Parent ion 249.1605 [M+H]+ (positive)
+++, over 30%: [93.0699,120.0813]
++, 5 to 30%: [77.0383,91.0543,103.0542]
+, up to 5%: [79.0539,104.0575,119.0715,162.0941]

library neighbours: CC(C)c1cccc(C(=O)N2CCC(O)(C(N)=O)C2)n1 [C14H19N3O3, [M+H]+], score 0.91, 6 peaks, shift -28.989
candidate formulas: C11H21FN2O3 (-1.6 ppm), C14H20N2O2 (+3.0 ppm), C9H21ClN6 (+6.5 ppm), C7H17FN8O (+9.2 ppm); 7 CHNOPSFCl formulas within 10 ppm
formula: C14H20N2O2
smiles: N(Cc1ccc(CN2CCOCC2)cc1)C(C)=O
instrument: Bruker timsTOF Pro 2
collision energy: 40 eV
ccs: 174.5
